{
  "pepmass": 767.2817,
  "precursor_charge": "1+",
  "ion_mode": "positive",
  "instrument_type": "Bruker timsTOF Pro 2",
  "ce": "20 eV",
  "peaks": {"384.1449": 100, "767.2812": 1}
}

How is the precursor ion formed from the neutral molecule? [2M+H]+
Proposed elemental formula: C21H21NO6
Annotate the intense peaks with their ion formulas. 384.1449 C21H22NO6+
